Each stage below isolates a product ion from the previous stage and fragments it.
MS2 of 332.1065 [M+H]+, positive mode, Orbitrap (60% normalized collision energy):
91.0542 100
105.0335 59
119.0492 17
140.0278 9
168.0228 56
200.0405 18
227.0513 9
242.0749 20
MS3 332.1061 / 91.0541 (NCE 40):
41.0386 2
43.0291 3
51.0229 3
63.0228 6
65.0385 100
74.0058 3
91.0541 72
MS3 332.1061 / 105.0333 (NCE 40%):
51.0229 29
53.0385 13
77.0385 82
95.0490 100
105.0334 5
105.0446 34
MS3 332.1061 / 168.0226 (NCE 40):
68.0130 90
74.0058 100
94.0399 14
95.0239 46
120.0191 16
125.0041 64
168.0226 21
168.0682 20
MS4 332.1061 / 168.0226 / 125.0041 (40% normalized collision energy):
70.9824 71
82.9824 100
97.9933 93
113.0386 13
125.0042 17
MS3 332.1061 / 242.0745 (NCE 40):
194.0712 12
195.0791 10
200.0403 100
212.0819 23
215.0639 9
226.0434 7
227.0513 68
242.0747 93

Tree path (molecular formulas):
C16H18N3O3S+, minus C9H11N3O3S gives C7H7+
C16H18N3O3S+, minus C9H13N3O2S gives C7H5O+
C16H18N3O3S+, minus C10H12O2 gives C6H6N3OS+, minus C2H3O gives C4H3N3S+
C16H18N3O3S+, minus C3H6O3 gives C13H12N3S+
FORMULA	C16H17N3O3S
SMILES	CCOC(=O)c1cnc(SC)nc1NCC(=O)c1ccccc1
